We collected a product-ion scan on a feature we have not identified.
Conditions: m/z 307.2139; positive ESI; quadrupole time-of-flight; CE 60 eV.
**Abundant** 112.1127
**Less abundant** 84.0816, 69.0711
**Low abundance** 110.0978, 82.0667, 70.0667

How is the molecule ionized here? [M+H]+. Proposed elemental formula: C16H26N4O2. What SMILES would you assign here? O=C(NC1CCC(O)C1)c1cnn(CCN2CCCCC2)c1. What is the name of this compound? N-[(1S,3R)-3-hydroxycyclopentyl]-1-[2-(piperidin-1-yl)ethyl]-1H-pyrazole-4-carboxamide.
